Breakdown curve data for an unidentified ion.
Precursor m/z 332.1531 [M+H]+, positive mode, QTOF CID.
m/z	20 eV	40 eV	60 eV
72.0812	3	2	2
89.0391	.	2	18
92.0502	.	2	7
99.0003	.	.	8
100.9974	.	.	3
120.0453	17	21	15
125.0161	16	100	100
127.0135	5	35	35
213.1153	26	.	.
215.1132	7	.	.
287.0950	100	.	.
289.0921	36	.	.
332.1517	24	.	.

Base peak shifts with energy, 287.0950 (C16H16ClN2O+) first, then 125.0161 (C7H6Cl+) at the top of the ramp.
Peak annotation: 287.0950 C16H16ClN2O+; 213.1153 C11H18ClN2+; 125.0161 C7H6Cl+; 120.0453 C7H6NO+; 89.0391 C7H5+. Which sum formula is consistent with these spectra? C18H22ClN3O. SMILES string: CN(C)CCN(Cc1ccc(Cl)cc1)C(=O)Cc1cccnc1.
